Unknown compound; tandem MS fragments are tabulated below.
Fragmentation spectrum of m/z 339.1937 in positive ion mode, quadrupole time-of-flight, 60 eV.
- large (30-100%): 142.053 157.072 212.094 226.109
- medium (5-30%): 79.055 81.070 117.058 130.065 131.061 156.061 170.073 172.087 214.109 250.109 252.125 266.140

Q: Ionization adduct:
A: [M+H]+
Q: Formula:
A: C18H22N6O
Q: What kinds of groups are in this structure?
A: amide, aniline nitrogen, benzene ring, indole, piperidine
Q: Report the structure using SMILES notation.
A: Cn1c(-c2c[nH]c3ccccc23)nnc1N1CCCC(CC(N)=O)C1
